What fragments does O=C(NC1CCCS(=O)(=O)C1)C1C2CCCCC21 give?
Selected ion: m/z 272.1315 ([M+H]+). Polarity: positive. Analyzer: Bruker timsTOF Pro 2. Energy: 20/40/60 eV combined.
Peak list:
77.0388:4 79.0549:12 81.0341:6 81.0706:3 93.0704:3 95.0861:31 123.0814:100 272.1313:8
